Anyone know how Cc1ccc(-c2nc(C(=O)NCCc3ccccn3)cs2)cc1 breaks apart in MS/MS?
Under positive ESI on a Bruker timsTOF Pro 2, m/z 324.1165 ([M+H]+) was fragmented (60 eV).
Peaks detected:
(77.0386 4)(C6H5+) (78.0338 30)(C5H4N+) (79.0545 2)(C6H7+) (91.0543 4)(C7H7+) (103.0540 3) (106.0653 100)(C7H8N+) (117.0575 5) (130.0655 15) (142.0652 2) (147.0265 5) (159.0141 6)(C9H5NS+) (174.0377 16)(C10H8NS+) (202.0327 5)(C11H8NOS+)
